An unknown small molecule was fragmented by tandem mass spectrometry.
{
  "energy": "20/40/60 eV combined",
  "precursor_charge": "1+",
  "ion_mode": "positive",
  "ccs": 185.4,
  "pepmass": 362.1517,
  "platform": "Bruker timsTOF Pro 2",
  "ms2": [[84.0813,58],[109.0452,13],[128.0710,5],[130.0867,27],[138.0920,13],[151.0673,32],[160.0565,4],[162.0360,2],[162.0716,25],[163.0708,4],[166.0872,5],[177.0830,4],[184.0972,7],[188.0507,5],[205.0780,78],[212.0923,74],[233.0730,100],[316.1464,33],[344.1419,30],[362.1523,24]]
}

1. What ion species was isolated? [M+H]+
2. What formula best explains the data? C18H20FN3O4
3. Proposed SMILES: Cc1ccc(-c2noc(CCC(=O)N3CCCCC3C(=O)O)n2)cc1F
